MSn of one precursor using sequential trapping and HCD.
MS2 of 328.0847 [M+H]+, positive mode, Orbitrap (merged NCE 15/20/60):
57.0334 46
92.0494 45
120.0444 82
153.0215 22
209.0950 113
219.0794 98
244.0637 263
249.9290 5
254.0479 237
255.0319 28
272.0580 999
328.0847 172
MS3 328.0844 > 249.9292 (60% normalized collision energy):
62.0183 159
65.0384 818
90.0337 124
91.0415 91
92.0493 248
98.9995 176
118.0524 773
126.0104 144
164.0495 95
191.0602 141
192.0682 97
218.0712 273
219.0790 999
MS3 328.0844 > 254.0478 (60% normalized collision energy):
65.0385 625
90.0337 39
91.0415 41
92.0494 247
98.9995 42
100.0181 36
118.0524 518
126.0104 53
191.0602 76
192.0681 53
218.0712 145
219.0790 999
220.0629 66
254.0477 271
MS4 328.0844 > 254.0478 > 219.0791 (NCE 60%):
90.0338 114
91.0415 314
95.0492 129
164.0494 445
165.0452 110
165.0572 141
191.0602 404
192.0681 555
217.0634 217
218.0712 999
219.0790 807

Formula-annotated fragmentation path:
C17H15ClN3O2+ -(C3H6O2)-> C14H9ClN3+ -(Cl)-> C14H9N3+
FORMULA	C17H14ClN3O2
SMILES	CCC(=O)Nc1ccccc1-c1nc2cc(Cl)ccc2[nH]c1=O
